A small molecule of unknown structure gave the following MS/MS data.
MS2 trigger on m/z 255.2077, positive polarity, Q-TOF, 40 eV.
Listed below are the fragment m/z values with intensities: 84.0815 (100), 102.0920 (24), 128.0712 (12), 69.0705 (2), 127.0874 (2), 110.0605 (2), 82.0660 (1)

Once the [M+H]+ adduct is accounted for, M = 255.2077 - 1.0073 = 254.2004 Da.
2 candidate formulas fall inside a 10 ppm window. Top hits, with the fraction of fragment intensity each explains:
C14H26N2O2 +3.9 ppm, 100%
C7H23FN8O +10.0 ppm, 17%
Final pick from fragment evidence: C14H26N2O2, at +3.9 ppm, RDBE 3.
Assign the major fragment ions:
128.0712 C6H10NO2+, loss of C8H17N
102.0920 C5H12NO+, loss of C9H15NO
84.0815 C5H10N+, loss of C9H17NO2; tetrahydropyridinium (piperidine type)
Note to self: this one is CC(C)(C)C1CC(NC(=O)N2CCC(O)CC2)C1, C14H26N2O2.
Be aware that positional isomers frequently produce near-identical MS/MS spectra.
